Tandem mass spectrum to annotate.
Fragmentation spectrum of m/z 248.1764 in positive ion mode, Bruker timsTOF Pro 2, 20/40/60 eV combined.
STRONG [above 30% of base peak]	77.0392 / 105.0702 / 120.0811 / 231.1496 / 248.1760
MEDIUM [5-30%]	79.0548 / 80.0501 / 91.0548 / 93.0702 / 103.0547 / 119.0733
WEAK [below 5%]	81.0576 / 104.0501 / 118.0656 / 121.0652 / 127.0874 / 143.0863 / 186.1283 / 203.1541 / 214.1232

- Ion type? [M+H]+
- Molecular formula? C14H21N3O
- Assigned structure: NCc1cccc(CN2CCCC(C(N)=O)C2)c1
- Best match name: 1-{[3-(aminomethyl)phenyl]methyl}piperidine-3-carboxamide
